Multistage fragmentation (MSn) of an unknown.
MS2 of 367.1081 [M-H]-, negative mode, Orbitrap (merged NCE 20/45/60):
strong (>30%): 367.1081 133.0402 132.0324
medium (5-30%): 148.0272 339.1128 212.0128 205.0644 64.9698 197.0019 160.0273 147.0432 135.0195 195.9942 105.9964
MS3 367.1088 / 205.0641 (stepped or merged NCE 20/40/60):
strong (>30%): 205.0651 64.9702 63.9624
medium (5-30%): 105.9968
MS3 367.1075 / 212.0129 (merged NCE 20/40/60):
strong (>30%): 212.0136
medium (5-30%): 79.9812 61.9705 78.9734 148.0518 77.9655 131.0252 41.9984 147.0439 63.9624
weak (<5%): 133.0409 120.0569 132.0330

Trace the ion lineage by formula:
C15H19N4O5S-, minus C8H6N2O2 gives C7H13N2O3S-
C15H19N4O5S-, minus C8H13NO2 gives C7H6N3O3S-
Elemental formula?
C15H20N4O5S
SMILES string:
C(=O)(NC(C)(C)C)C(C)NS(=O)(=O)c1ccc2[nH]c(=O)c(=O)[nH]c2c1
